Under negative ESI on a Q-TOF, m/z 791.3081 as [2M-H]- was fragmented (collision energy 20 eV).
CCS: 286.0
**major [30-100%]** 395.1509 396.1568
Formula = C24H20N4O2
Precursor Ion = C48H39N8O4-
Fragments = 395.1509 C24H19N4O2-
